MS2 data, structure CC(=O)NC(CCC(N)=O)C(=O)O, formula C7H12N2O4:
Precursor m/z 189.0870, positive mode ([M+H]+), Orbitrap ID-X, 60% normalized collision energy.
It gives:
minor [up to 5%]: 130.0495 [C5H8NO3+],41.0384 [C3H5+] | moderate [5 to 30%]: 56.0492 [C3H6N+],43.0177 [C2H3O+] | major [over 30%]: 84.0440 [C4H6NO+]
